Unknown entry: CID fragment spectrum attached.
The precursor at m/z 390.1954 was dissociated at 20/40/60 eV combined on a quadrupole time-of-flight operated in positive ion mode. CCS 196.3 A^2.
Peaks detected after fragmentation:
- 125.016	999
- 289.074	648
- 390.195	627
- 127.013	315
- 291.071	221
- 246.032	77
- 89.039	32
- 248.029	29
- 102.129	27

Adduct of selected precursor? [M+H]+. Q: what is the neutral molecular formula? C21H28ClN3O2. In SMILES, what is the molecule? CC(C)N(CCNC(=O)c1ccc(=O)n(Cc2ccccc2Cl)c1)C(C)C.
